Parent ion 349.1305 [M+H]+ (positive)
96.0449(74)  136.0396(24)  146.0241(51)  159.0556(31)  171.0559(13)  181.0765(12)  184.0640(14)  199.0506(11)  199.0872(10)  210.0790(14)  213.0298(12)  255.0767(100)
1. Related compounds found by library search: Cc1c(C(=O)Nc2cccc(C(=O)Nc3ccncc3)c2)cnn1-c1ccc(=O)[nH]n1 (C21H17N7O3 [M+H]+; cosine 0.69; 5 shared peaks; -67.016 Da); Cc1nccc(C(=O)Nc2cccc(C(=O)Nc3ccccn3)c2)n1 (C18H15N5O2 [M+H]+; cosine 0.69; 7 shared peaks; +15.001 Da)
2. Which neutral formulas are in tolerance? C19H16N4O3 (+2.8 ppm), C10H22ClFN4O6 (+5.8 ppm), C24H16N2O (-8.7 ppm); 87 CHNOPSFCl formulas within 10 ppm
3. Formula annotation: C19H16N4O3
4. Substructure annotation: amide, benzene ring, pyridine
5. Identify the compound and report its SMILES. O=C(Nc1ccncc1)c1cccc(NC(=O)c2conc2C2CC2)c1
6. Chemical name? 3-cyclopropyl-N-{3-[(pyridin-4-yl)carbamoyl]phenyl}-1,2-oxazole-4-carboxamide
7. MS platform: Bruker timsTOF Pro 2
8. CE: 40 eV
9. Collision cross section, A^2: 193.8
